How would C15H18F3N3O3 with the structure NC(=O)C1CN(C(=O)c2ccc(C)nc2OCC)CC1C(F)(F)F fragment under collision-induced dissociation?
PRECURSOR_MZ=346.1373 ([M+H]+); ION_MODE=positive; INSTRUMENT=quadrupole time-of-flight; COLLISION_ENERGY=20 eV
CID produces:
LARGE [> 30 %]: 136.0399 164.0714 318.1067
MEDIUM [5–30 %]: 183.0748 346.1378
